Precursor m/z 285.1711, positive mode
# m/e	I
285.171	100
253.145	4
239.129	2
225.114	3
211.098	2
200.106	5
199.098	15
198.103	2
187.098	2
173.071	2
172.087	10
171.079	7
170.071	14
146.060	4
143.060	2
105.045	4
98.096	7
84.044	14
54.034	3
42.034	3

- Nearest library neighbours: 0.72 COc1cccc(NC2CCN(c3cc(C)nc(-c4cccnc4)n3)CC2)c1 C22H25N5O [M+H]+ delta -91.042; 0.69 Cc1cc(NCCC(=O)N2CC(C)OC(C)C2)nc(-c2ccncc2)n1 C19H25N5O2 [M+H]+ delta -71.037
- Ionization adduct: [M+H]+
- Formulas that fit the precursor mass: C16H20N4O (+0.4 ppm), C8H22ClFN8 (-0.6 ppm), C8H24N6O3S (+2.7 ppm), C13H21FN4O2 (-3.6 ppm), C11H20F4N4 (+5.0 ppm); 7 CHNOPSFCl formulas within 5 ppm
- Formula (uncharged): C16H20N4O
- Any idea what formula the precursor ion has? C16H21N4O+
- Compute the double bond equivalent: 9
- Compound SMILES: Cc1cc(N2CCC(CO)CC2)nc(-c2cccnc2)n1
- Which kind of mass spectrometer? Orbitrap ID-X, MSn scans merged into one pseudo-MS2
- Which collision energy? NCE 20/40/60 merged
